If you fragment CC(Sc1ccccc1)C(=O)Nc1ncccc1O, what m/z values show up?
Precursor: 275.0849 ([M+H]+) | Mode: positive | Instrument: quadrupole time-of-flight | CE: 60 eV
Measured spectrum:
77.039: 210 C6H5+
82.053: 409 C4H6N2+
93.045: 213 C5H5N2+
94.029: 283 C5H4NO+
104.062: 162
109.011: 1000 C6H5S+
110.048: 511 C5H6N2O+
111.056: 437 C5H7N2O+
CCS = 160.1
